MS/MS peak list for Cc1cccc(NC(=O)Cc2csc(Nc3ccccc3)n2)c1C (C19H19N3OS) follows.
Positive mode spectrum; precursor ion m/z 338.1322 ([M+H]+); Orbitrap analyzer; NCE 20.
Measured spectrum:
Abundant (30-100%): [189.0482	338.1323]
Less abundant (5-30%): [148.0756	217.0433	320.1219]
Low abundance (0-5%): [191.0639]
